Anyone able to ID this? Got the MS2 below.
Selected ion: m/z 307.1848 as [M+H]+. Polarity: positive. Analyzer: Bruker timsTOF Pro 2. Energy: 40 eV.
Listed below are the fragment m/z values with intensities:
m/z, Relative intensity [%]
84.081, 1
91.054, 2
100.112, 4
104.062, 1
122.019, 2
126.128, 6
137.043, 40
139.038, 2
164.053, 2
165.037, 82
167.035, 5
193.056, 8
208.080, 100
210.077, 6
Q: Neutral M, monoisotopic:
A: 306.1766
Q: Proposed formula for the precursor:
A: C17H27N2OS+
Q: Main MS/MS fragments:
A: 208.080 C11H14NOS+; 193.056 C10H11NOS+; 165.037 C9H9OS+; 137.043 C8H9S+; 126.128 C8H16N+
Q: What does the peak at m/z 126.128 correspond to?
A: C8H16N+
Q: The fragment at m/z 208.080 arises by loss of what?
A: C6H13N
Q: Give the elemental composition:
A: C17H26N2OS
Q: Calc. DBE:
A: 6
Q: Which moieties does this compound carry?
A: amide, tertiary amine, thioether, benzene ring, piperidine
Q: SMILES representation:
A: CSc1ccc(C)c(C(=O)NCCN2CCC(C)CC2)c1
